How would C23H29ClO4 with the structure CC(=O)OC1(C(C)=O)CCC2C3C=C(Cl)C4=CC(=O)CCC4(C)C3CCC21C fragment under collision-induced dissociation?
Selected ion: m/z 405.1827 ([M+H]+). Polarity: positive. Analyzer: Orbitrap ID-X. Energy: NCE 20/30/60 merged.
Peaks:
abundant (above 30% of base peak) at m/z 43.018 [C2H3O+] 267.173 [C19H23O+] 301.135 [C19H22ClO+] 309.185 [C21H25O2+] 310.216 345.162 [C21H26ClO2+].
less abundant (5-30%) at m/z 251.143 [C18H19O+] 265.158 [C19H21O+] 302.143 [C19H23ClO+] 303.151 [C19H24ClO+].
